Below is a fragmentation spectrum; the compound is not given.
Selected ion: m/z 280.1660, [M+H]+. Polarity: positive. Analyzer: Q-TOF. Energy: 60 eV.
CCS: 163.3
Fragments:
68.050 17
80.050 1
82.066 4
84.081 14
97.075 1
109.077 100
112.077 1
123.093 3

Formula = C14H21N3O3
Groups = carboxylic acid, amide, piperidine, pyrazole
Smiles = Cc1nn(C)cc1CCC(=O)N1CCCC(C(=O)O)C1
